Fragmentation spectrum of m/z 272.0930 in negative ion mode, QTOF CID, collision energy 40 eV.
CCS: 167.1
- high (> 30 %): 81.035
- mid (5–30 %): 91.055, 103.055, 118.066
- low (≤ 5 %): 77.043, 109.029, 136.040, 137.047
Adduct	[M-H]-
Fragments	103.055 C8H7-; 91.055 C7H7-; 81.035 C5H5O-
Formula	C15H15NO4
Rdbe	9
Groups	carboxylic acid, amide, benzene ring, furan
Smiles	O=C(O)C(Cc1ccccc1)NC(=O)c1ccc(C)o1
